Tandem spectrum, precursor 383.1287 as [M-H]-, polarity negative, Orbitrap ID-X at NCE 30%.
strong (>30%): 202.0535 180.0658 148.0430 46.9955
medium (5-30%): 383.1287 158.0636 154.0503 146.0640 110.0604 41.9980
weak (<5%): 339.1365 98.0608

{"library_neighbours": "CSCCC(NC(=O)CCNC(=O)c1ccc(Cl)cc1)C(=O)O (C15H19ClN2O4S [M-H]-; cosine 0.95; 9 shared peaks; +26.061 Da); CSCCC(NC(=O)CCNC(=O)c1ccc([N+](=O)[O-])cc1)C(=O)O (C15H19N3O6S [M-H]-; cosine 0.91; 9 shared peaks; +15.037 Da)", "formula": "C17H24N2O6S", "fragments": "202.0535 C8H12NO3S-, 180.0658 C9H10NO3-, 154.0503 C7H8NO3-, 148.0430 C5H10NO2S-, 46.9955 CH3S-", "diagnostic_ions": "41.9980 = cyanate", "smiles": "COc1ccc(C(=O)NCCC(=O)NC(CCSC)C(=O)O)cc1OC", "name": "N-((3,4-dimethoxyphenyl)carbonyl)-beta-alanylmethionine"}
